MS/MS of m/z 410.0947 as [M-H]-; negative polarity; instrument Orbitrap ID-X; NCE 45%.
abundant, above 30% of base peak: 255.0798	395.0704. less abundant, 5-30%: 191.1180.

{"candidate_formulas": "C18H22ClN3O4S (+0.1 ppm), C13H25ClF2NO7P (-1.3 ppm), C18H15FN7O2P (+2.6 ppm), C12H26FNO9S2 (-3.2 ppm); 103 CHNOPSFCl formulas within 5 ppm", "formula": "C18H22ClN3O4S", "rdbe": "9", "groups": "lactam; methoxy; aniline nitrogen; sulfonamide; benzene ring; aryl chloride", "smiles": "COc1ccc(NS(=O)(=O)c2cc3n(c2)CCCN(C(C)C)C3=O)cc1Cl", "name": "N-(3-CHLORO-4-METHOXYPHENYL)-1-OXO-2-(PROPAN-2-YL)-1H,2H,3H,4H,5H-PYRROLO[1,2-A][1,4]DIAZEPINE-8-SULFONAMIDE"}
